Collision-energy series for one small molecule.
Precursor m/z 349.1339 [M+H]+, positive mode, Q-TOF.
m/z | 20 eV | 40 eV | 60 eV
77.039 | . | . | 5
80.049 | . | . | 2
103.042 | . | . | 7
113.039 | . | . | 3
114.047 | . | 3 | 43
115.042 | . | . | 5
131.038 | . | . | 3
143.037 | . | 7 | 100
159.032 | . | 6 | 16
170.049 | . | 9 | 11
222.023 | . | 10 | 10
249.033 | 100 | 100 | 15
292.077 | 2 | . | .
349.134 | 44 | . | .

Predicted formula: C16H20N4O3S
Name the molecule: 1-[1-(2-methanesulfonylphenyl)-1H-pyrazole-4-carbonyl]-3-methylpiperazine
Any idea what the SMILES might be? CC1CN(C(=O)c2cnn(-c3ccccc3S(C)(=O)=O)c2)CCN1
